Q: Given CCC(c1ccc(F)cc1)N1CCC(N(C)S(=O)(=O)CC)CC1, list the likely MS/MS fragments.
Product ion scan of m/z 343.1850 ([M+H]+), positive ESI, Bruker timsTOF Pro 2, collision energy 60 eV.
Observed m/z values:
STRONG (30-100%): 109.045 [C7H6F+]
MEDIUM (5-30%): 83.029
CCS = 176.6
